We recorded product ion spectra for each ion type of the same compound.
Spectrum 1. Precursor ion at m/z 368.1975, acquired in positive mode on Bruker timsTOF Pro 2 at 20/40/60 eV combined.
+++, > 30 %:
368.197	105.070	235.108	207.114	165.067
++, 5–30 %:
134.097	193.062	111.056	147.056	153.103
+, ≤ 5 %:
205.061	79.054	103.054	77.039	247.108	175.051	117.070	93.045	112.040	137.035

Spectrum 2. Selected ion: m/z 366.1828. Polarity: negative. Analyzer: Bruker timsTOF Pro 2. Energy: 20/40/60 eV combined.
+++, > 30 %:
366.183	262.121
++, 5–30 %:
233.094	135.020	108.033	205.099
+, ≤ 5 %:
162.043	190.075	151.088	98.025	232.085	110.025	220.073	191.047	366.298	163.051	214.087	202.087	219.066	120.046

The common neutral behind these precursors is 367.1902 from 368.1975 as [M+H]+; 367.1901 from 366.1828 as [M-H]-.
Q: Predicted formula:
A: C21H25N3O3
Q: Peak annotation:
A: from the [M-H]- precursor, 262.121 C13H16N3O3-; 233.094 C12H13N2O3-; 205.099 C11H13N2O2-; 135.020 C6H3N2O2-; 108.033 C5H4N2O-
Q: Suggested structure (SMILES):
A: CCCn1cc(NC(=O)C2CC(=O)N(CCc3ccccc3)C2)ccc1=O
